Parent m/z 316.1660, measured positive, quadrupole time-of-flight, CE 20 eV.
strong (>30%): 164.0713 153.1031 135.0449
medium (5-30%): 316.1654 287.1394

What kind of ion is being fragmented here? [M+H]+
What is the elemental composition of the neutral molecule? C17H21N3O3
Give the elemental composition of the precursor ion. C17H22N3O3+
Interpreted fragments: 287.1394 C16H19N2O3+, 164.0713 C9H10NO2+, 153.1031 C8H13N2O+, 135.0449 C8H7O2+
Structure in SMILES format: O1CCC(CNCc2cccc3c2OCO3)C1c1ccnn1C
